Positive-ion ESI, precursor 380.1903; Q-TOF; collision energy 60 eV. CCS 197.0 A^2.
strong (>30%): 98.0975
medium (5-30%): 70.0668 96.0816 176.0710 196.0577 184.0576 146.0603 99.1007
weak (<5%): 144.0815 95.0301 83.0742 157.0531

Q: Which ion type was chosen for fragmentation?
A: [M+H]+
Q: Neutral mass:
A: 379.1820
Q: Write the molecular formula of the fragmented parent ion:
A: C18H24F2N5O2+
Q: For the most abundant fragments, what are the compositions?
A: 98.0975 C6H12N+, 96.0816 C6H10N+, 70.0668 C4H8N+
Q: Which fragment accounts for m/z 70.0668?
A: C4H8N+
Q: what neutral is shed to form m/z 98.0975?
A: C12H12F2N4O2
Q: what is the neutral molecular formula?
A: C18H23F2N5O2
Q: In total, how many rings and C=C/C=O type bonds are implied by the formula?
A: 9
Q: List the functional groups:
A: amide; tertiary amine; benzene ring; piperidine
Q: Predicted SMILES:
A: FC(F)Oc1ccc(-n2nnc(C(=O)N(C)C3CCN(C)CC3)c2C)cc1
